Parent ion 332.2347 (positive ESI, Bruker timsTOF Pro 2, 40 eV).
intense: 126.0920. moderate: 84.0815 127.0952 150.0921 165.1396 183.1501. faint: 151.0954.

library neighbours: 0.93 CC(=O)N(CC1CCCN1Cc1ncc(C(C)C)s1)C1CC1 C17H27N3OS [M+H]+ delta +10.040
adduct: [M+H]+
neutral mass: 331.2260
formula: C19H29N3O2
precursor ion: C19H30N3O2+
fragments: 183.1501 C10H19N2O+; 165.1396 C10H17N2+; 150.0921 C9H12NO+; 126.0920 C7H12NO+; 84.0815 C5H10N+
groups: amide; pyrrolidine
smiles: CC(=O)N(CC1CCCN1C(=O)c1cc(CC(C)C)c[nH]1)C1CC1
